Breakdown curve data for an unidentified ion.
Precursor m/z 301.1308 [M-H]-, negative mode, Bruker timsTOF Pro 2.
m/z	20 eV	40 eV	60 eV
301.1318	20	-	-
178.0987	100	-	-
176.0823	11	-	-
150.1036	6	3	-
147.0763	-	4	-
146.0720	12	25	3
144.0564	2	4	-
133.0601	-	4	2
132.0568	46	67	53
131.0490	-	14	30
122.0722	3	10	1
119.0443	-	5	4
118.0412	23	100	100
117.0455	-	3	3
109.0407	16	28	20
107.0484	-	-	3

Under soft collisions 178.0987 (C9H12N3O-) leads; under hard collisions 118.0412 (C6H4N3-) leads.
Identify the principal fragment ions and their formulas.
178.0987 C9H12N3O-; 176.0823 C9H10N3O-; 146.0720 C8H8N3-; 132.0568 C7H6N3-; 118.0412 C6H4N3-; 109.0407 C5H5N2O-
From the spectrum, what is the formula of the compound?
C15H18N4O3
Annotation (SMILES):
O=C(NCc1ccoc1)Nc1cccnc1N1CCOCC1
Name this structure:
3-[(furan-3-yl)methyl]-1-[2-(morpholin-4-yl)pyridin-3-yl]urea
